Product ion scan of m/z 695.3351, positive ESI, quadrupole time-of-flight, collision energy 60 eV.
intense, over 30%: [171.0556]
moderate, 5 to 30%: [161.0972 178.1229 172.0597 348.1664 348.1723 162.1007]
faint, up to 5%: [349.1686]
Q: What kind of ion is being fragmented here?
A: [2M+H]+
Q: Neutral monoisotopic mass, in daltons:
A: 347.1634
Q: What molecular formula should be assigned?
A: C21H21N3O2
Q: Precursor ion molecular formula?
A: C42H43N6O4+
Q: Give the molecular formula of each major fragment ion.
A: 348.1723 C21H22N3O2+, 178.1229 C11H16NO+, 171.0556 C10H7N2O+, 161.0972 C11H13O+
Q: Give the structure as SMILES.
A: COc1ccc(C2CCCN2C(=O)Nc2cccc3cnccc23)cc1
